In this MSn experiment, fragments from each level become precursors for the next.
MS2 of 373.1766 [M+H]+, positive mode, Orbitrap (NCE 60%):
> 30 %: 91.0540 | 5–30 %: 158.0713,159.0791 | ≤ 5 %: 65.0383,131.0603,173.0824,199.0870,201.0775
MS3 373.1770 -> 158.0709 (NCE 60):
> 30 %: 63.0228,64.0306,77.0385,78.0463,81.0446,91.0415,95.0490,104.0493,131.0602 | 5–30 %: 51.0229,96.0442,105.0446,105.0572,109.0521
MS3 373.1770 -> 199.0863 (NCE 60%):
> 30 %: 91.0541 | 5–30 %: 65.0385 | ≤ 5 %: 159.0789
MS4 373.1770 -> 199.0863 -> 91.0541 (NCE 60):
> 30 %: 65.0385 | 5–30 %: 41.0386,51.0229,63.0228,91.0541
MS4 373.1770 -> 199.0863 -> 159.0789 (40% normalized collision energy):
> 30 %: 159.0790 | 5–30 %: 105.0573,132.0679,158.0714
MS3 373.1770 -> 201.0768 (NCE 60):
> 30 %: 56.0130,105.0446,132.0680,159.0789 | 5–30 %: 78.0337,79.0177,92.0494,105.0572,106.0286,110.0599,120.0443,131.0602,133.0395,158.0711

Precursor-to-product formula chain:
C21H21N6O+ -(C12H13N3O)-> C9H8N3+
C21H21N6O+ -(C9H10N4)-> C12H11N2O+ -(C5H4N2O)-> C7H7+
C21H21N6O+ -(C11H12N2)-> C10H9N4O+
Formula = C21H20N6O
Smiles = c1(-n2ccnc2)ccc(CNC(=O)c2cnn(Cc3ccccc3)c2C)cn1
